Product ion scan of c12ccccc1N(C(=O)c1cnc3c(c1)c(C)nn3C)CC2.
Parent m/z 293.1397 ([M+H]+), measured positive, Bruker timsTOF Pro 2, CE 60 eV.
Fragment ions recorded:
# m/z,Int.,annotation
78.0342,271,
80.0502,141,
91.0548,96,C7H7+
92.0499,207,C6H6N+
105.0453,278,
107.0611,113,
118.0531,103,
119.0618,399,
120.0594,104,
121.0763,104,
128.0502,127,C9H6N+
130.0404,129,C7H4N3+
131.0480,105,C9H7O+
132.0560,147,C7H6N3+
133.0637,182,
146.0722,999,C8H8N3+
147.0791,518,
148.0873,260,C8H10N3+
174.0681,240,C9H8N3O+
176.0830,119,C9H10N3O+
